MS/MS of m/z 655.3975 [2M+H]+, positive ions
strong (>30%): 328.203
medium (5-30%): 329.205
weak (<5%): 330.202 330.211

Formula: C19H25N3O2
Fragments: 328.203 C19H26N3O2+
Instrument: Bruker timsTOF Pro 2
Collision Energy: 20 eV
Ccs: 254.6
